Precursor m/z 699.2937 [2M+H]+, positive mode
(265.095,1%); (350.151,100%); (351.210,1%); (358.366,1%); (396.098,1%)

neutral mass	349.1438
formula	C17H20FN3O4
fragments	350.151 C17H21FN3O4+
instrument	Bruker timsTOF Pro 2
collision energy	20 eV
ccs	270.7
